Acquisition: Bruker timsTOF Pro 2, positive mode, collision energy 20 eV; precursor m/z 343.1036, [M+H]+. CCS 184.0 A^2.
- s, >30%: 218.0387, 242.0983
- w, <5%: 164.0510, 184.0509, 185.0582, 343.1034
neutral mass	342.0951
formula	C17H15FN4OS
precursor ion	C17H16FN4OS+
groups	amide; thioether; benzene ring; aryl fluoride
smiles	c1(C(=O)Nc2ccc(F)c(C)c2)ccccc1CSc1nnc[nH]1
